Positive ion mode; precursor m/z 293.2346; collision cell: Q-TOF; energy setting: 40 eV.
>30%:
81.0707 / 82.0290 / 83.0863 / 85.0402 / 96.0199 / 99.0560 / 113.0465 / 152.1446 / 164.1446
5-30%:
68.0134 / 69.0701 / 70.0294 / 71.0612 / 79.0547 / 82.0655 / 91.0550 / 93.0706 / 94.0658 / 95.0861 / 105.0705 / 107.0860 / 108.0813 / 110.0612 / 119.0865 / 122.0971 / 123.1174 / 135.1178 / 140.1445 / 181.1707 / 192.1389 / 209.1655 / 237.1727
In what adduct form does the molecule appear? [M+H]+
Uncharged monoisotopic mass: 292.2263
Which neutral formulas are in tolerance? C13H29FN4O2 (-0.4 ppm), C14H33N2O2P (-2.2 ppm), C16H28N4O (+3.5 ppm), C15H32O5 (+8.0 ppm), C9H25FN10 (+8.7 ppm); 7 CHNOPSFCl formulas within 10 ppm
Formula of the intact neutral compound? C16H28N4O
Molecular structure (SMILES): CC1(CNC(=O)c2cn(C(C)(C)C)nn2)CCCCCC1
Identify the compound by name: 1-tert-butyl-N-[(1-methylcycloheptyl)methyl]-1H-1,2,3-triazole-4-carboxamide
